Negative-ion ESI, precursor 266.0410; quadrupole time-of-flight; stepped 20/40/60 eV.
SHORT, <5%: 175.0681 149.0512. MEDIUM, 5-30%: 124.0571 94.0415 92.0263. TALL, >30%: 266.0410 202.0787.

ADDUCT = [M-H]-
FORMULA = C11H10FN3O2S
FRAGMENTS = 94.0415 C4H4N3-
GROUPS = sulfonamide; benzene ring; pyrimidine; aryl fluoride
SMILES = Cc1cc(F)cc(S(=O)(=O)Nc2ncccn2)c1
NAME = 3-fluoro-5-methyl-N-(pyrimidin-2-yl)benzene-1-sulfonamide
